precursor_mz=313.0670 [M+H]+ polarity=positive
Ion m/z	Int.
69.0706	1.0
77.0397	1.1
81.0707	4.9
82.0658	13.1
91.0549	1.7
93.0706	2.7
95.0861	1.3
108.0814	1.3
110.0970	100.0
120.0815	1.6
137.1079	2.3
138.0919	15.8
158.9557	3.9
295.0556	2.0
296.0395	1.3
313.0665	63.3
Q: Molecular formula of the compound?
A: C12H17BrN4O
Q: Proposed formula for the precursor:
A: C12H18BrN4O+
Q: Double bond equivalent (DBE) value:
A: 6
Q: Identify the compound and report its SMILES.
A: O=C(NCc1[nH]ncc1Br)C12CCCC1NCC2
Q: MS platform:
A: Bruker timsTOF Pro 2
Q: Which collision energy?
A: stepped 20/40/60 eV
Q: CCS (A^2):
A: 168.5
